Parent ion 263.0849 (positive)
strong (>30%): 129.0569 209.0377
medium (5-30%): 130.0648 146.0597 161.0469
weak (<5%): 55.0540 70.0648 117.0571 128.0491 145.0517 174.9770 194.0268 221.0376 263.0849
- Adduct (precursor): [M+H]+
- Formula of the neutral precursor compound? C13H14N2O2S
- In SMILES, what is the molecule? O=S(=O)(NCC1CC1)c1ccc2ncccc2c1
- Which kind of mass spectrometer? Orbitrap ID-X
- CE: 45% (normalized)
